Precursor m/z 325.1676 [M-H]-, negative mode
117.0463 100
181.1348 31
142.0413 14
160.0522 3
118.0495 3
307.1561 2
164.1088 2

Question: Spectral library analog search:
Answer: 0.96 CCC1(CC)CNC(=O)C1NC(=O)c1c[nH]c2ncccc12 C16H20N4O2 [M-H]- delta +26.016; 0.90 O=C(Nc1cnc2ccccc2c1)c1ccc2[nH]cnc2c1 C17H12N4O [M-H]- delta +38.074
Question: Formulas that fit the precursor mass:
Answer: C18H22N4O2 (+1.8 ppm), C14H27FO7 (+2.4 ppm), C17H27ClN2O2 (-3.8 ppm), C13H23ClN8 (+4.5 ppm), C10H27ClN8S (-5.9 ppm); 32 CHNOPSFCl formulas within 10 ppm
Question: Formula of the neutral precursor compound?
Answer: C18H22N4O2
Question: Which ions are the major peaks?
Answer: 181.1348 C10H17N2O-; 142.0413 C8H4N3-; 117.0463 C7H5N2-
Question: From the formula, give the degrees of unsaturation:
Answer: 10
Question: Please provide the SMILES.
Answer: c1ccc2c(C(=O)NC3(C(=O)NCC=C)CCCCC3)c[nH]c2n1
Question: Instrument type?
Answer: Bruker timsTOF Pro 2
Question: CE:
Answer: 40 eV
Question: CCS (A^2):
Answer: 183.6
